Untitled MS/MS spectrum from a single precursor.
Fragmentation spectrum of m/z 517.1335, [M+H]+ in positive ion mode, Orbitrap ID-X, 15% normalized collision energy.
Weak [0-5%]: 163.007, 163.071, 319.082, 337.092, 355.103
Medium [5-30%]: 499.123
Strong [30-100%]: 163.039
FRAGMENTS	499.123 C25H23O11+, 163.039 C9H7O3+
DIAGNOSTIC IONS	163.039 = caffeoyl acylium
FORMULA	C25H24O12
RDBE	14
CLASS	Organooxygen compounds
NP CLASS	Shikimates and Phenylpropanoids; Phenylpropanoids (C6-C3)
GROUPS	carboxylic acid, ester, phenol, alcohol, benzene ring
SMILES	O=C(C=Cc1ccc(O)c(O)c1)OC1C(O)CC(OC(=O)C=Cc2ccc(O)c(O)c2)(C(=O)O)CC1O
NAME	1,4-Dicaffeoylquinic acid
REPORTED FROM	Echinacea angustifolia, Echinacea purpurea, Echinacea pallida, Cynara cardunculus and 6 more
